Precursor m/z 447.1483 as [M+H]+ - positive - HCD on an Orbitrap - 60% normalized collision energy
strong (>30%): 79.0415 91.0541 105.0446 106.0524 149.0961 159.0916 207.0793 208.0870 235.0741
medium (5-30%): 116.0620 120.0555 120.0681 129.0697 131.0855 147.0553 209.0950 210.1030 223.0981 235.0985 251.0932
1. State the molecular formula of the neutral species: C24H22N4O3S
2. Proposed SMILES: O=S(=O)(Nc1ccccc1Cc1nc(-c2cccnc2)no1)c1ccc2c(c1)CCCC2
